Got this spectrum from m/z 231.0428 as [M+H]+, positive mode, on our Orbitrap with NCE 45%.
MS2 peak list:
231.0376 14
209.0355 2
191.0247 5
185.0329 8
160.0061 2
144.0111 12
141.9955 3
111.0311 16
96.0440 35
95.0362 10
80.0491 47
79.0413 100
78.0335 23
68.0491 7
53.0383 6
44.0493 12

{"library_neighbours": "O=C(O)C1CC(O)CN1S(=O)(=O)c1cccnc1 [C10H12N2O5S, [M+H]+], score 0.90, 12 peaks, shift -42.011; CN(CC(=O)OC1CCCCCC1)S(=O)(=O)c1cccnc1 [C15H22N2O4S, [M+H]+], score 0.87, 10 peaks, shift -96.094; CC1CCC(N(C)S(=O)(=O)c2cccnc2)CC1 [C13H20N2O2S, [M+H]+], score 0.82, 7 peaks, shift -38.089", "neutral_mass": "230.0361", "candidate_formulas": "C7H12ClFO5 (-0.9 ppm), C11H7ClN4 (-1.7 ppm), C8H10N2O4S (-2.6 ppm); 14 CHNOPSFCl formulas within 5 ppm", "formula": "C8H10N2O4S", "fragments": "144.0111 C5H6NO2S+, 80.0491 C5H6N+, 79.0413 C5H5N+, 78.0335 C5H4N+, 44.0493 C2H6N+", "groups": "carboxylic acid, sulfonamide, pyridine", "smiles": "CN(CC(=O)O)S(=O)(=O)c1cccnc1"}
